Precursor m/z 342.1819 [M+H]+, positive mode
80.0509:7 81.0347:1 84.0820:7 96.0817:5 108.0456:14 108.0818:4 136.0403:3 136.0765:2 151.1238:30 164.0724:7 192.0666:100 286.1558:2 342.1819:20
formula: C19H23N3O3
groups: amide; phenol; benzene ring; piperidine
smiles: CCC(=O)Nc1ccc(O)c(C(=O)N2CCC(n3cccc3)CC2)c1
instrument: Bruker timsTOF Pro 2
collision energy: stepped 20/40/60 eV
ccs: 186.2
